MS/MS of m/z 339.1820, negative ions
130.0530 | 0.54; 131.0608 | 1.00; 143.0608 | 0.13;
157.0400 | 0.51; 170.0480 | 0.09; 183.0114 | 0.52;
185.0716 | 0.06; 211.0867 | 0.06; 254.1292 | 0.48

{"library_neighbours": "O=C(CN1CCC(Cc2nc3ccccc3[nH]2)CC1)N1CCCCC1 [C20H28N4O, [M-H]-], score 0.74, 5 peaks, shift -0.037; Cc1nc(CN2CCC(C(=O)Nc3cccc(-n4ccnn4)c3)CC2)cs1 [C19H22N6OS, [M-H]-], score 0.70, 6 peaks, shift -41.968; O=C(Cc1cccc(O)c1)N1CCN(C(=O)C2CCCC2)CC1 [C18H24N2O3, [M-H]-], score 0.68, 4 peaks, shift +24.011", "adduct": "[M-H]-", "candidate_formulas": "C11H28N6O4S (0.0 ppm), C19H24N4O2 (-1.9 ppm), C14H24F4N4O (+1.9 ppm), C10H26FN8O2P (-2.2 ppm), C13H30Cl2N6 (-4.8 ppm); 19 CHNOPSFCl formulas within 5 ppm", "formula": "C19H24N4O2", "fragments": "254.1292 C15H16N3O-; 157.0400 C9H5N2O-; 143.0608 C9H7N2-; 131.0608 C8H7N2-; 130.0530 C8H6N2-", "smiles": "CNC(=O)c1cc2cc(NC(=O)C3CCN(C4CC4)CC3)ccc2[nH]1", "instrument": "Orbitrap ID-X", "collision_energy": "NCE 60"}
